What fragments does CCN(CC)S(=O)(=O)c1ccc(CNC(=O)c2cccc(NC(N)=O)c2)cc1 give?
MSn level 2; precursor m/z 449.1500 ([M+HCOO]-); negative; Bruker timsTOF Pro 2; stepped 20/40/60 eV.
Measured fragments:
S (over 30%): [360.1404 [C18H22N3O3S-], 403.1450 [C19H23N4O4S-]]
M (5 to 30%): [168.0125 [C7H6NO2S-], 224.0959, 332.1084 [C16H18N3O3S-], 386.1186 [C19H20N3O4S-]]
W (up to 5%): [267.0804 [C12H15N2O3S-], 289.0662 [C14H13N2O3S-]]
